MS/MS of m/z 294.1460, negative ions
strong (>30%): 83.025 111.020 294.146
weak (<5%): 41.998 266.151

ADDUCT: [M-H]-
CANDIDATE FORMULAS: C14H21N3O4 (+0.2 ppm), C12H23F2N3OS (+1.0 ppm), C11H22FN3O5 (-3.6 ppm), C15H22FN3S (+4.8 ppm); 9 CHNOPSFCl formulas within 5 ppm
FORMULA: C14H21N3O4
DIAGNOSTIC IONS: 41.998 = cyanate
SMILES: O=C(CCn1cc[nH]c(=O)c1=O)NC1CCCC(OC)C1
INSTRUMENT: Orbitrap ID-X
COLLISION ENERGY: stepped or merged NCE 20/30/60
